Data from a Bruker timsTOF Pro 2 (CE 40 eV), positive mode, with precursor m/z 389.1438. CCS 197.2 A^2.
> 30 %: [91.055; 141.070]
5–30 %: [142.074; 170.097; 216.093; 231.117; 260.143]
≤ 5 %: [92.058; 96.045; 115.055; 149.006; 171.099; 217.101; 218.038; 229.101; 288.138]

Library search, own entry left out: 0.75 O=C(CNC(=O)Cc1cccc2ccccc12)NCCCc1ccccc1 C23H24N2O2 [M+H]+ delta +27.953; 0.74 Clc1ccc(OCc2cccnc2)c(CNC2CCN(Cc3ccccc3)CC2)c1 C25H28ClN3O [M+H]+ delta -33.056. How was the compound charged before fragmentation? [M+H]+. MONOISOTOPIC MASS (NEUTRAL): 388.1358. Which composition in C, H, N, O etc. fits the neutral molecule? C22H20N4OS. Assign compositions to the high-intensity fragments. 260.143 C19H18N+; 218.038 C10H8N3OS+; 170.097 C12H12N+; 141.070 C11H9+; 91.055 C7H7+. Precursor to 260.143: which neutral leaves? C3H3N3OS. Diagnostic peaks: 91.055 = benzyl/tropylium. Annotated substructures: amide; thioether; benzene ring. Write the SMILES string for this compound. CN(Cc1ccc2ccccc2c1)C(=O)c1ccc(CSc2nnc[nH]2)cc1.
